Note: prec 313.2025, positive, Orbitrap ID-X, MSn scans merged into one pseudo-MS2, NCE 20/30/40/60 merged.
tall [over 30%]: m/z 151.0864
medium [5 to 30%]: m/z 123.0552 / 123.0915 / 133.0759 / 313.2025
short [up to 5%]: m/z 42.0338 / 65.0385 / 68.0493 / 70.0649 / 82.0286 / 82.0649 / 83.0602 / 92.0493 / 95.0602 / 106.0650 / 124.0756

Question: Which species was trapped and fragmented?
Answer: [M+H]+
Question: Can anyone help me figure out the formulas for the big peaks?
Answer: 151.0864 C8H11N2O+, 133.0759 C8H9N2+, 123.0915 C7H11N2+, 95.0602 C5H7N2+, 92.0493 C6H6N+, 83.0602 C4H7N2+
Question: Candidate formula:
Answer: C18H24N4O
Question: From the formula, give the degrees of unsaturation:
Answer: 9
Question: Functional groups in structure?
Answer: amide, primary amine, benzene ring, pyrrolidine, pyrazole
Question: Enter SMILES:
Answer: CC(C)c1nn(C)cc1C(=O)N1CC(N)C(c2ccccc2)C1
Question: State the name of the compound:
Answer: (3S,4R)-1-[1-methyl-3-(propan-2-yl)-1H-pyrazole-4-carbonyl]-4-phenylpyrrolidin-3-amine
